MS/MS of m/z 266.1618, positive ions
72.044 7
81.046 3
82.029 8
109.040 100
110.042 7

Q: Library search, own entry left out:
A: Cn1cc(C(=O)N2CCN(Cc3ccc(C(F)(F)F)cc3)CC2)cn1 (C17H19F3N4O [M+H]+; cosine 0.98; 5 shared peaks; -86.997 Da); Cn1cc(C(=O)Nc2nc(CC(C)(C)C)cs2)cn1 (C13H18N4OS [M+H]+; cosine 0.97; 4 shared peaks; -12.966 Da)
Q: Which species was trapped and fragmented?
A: [M+H]+
Q: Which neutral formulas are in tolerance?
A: C9H20FN5O3 (-1.9 ppm), C12H19N5O2 (+2.4 ppm), C12H27NOS2 (+4.2 ppm), C11H23NO6 (+7.5 ppm); 7 CHNOPSFCl formulas within 10 ppm
Q: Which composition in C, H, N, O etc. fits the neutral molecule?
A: C12H19N5O2
Q: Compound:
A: N,N-dimethyl-4-(1-methyl-1H-pyrazole-4-carbonyl)piperazine-1-carboxamide
Q: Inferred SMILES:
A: CN(C)C(=O)N1CCN(C(=O)c2cnn(C)c2)CC1
Q: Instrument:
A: Bruker timsTOF Pro 2
Q: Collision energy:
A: 60 eV
Q: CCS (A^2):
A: 156.4
